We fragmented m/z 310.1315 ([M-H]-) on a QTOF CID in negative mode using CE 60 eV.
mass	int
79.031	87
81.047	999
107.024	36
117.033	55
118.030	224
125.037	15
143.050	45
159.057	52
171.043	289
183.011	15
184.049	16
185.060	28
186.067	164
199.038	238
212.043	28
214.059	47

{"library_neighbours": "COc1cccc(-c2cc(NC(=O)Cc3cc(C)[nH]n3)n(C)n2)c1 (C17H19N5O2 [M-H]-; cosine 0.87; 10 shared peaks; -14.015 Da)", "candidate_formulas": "C8H19ClFN9O (+0.8 ppm), C10H23Cl2N7 (-1.4 ppm), C16H17N5O2 (+1.8 ppm), C12H22FNO7 (+2.4 ppm), C10H22ClN5O4 (+8.8 ppm); 29 CHNOPSFCl formulas within 10 ppm", "formula": "C16H17N5O2", "smiles": "COc1cccc(-c2cc(NC(=O)Cc3ccn[nH]3)n(C)n2)c1"}
